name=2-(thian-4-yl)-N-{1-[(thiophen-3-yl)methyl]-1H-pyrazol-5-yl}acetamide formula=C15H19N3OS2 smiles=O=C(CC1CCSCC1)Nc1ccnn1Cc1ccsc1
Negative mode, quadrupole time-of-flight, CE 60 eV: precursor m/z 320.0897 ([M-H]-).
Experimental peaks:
>30%:
82.0419, 108.0201, 81.0339
5-30%:
94.0417, 82.9962, 92.0257, 144.0552, 176.0284, 95.0508, 178.0431, 65.0157
<5%:
111.0143, 162.0655, 151.0339, 117.0444, 163.0211
CCS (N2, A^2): 178.7
